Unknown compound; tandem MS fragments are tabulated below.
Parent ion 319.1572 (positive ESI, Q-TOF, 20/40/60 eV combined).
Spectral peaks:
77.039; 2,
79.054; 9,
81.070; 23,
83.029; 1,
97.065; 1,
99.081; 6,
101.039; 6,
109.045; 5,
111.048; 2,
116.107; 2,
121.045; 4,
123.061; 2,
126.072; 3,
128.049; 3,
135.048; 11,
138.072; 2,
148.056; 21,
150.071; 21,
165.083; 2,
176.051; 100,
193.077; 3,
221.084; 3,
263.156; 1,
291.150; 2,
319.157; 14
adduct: [M+H]+
formula: C16H19FN4O2
smiles: Cc1cc(F)cc(-n2cc(C(=O)NC3CCCOCC3)nn2)c1
